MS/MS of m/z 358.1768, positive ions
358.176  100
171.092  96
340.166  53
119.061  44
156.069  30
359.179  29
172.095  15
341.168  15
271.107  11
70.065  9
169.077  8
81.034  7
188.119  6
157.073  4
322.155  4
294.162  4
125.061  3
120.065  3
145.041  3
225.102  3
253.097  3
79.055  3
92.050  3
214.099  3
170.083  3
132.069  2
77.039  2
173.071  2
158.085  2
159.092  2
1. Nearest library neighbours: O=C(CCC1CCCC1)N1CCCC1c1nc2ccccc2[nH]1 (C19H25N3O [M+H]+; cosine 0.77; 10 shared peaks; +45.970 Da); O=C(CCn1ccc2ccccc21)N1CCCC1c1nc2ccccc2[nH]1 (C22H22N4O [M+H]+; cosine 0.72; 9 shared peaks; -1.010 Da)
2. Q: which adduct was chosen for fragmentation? [M+H]+
3. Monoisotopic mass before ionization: 357.1689
4. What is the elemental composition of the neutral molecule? C19H23N3O4
5. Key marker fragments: 70.065 = pyrrolinium (proline/pyrrolidine immonium)
6. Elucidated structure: O=C(O)CCC1CC(C(=O)N2CCCC2c2nc3ccccc3[nH]2)CO1
7. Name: 3-{4-[2-(1H-1,3-benzodiazol-2-yl)pyrrolidine-1-carbonyl]oxolan-2-yl}propanoic acid
8. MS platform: Bruker timsTOF Pro 2
9. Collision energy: 20/40/60 eV combined
10. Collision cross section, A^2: 179.3
